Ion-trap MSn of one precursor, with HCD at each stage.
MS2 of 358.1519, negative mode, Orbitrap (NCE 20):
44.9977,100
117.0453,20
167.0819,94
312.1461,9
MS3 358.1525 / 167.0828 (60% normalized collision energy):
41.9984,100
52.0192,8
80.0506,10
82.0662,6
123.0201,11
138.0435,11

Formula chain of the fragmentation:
C17H20N5O4-, minus C9H9N3O2 gives C8H11N2O2-
- Ion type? [M+HCOO]-
- What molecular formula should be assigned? C16H19N5O2
- Best-matching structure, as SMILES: CNC(=O)C1CCCCN1C(=O)c1ccc(-n2cnnc2)cc1
